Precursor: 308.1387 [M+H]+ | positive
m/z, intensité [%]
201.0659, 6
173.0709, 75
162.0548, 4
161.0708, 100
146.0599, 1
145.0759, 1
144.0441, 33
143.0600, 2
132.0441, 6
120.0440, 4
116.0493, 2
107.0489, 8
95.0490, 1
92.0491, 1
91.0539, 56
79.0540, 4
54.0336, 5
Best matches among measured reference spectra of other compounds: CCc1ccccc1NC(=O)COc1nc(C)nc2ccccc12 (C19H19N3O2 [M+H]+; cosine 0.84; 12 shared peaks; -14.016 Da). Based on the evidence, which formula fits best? C18H17N3O2. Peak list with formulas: 201.0659 C11H9N2O2+, 173.0709 C10H9N2O+, 161.0708 C9H9N2O+, 144.0441 C9H6NO+, 132.0441 C8H6NO+, 91.0539 C7H7+, 79.0540 C6H7+, 54.0336 C3H4N+. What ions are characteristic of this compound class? 91.0539 = benzyl/tropylium. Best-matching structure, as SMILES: Cc1nc(OCC(=O)NCc2ccccc2)c2ccccc2n1. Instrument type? Orbitrap ID-X. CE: 60% (normalized).
